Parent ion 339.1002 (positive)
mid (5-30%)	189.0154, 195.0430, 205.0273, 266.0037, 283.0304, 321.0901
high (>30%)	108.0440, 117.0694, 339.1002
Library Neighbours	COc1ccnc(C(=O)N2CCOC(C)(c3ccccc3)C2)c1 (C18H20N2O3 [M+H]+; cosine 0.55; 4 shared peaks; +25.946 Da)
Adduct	[M+H]+
Candidate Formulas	C18H23ClS2 (-0.1 ppm), C18H15ClN4O (-1.5 ppm), C9H17F3N2O8 (-2.3 ppm); 48 CHNOPSFCl formulas within 5 ppm
Formula	C18H15ClN4O
Precursor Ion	C18H16ClN4O+
Smiles	c1cn(-c2ncccc2Cl)nc1NC(=O)C1CCc2ccccc21
Instrument	Orbitrap ID-X
Collision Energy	NCE 20
